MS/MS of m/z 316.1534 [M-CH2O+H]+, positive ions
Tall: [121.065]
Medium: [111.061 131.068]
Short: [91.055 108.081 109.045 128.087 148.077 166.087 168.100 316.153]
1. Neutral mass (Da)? 345.1576
2. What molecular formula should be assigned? C19H23NO5
3. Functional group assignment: amide, alcohol, methoxy, benzene ring
4. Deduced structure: COc1ccc(C(=O)N(CCO)Cc2ccc(OC)cc2OC)cc1
5. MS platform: Bruker timsTOF Pro 2
6. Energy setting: 40 eV
7. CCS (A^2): 168.7
